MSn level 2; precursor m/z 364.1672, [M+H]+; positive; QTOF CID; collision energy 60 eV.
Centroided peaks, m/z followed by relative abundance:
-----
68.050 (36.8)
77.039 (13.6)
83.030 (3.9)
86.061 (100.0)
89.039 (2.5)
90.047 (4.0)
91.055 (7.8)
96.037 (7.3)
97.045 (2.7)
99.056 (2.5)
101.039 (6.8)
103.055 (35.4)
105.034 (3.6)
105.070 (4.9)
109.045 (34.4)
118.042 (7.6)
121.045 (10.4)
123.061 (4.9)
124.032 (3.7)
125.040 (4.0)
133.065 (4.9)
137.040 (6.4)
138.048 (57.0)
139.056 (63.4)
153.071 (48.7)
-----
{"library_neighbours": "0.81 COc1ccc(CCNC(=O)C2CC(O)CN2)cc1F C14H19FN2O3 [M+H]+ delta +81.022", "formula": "C18H22FN3O4", "fragments": "153.071 C9H10FO+, 139.056 C8H8FO+, 86.061 C4H8NO+", "smiles": "CCc1noc(C2CC(O)CN2C(=O)CCc2cccc(OC)c2F)n1", "name": "1-[(2R,4S)-2-(3-ethyl-1,2,4-oxadiazol-5-yl)-4-hydroxypyrrolidin-1-yl]-3-(2-fluoro-3-methoxyphenyl)propan-1-one"}
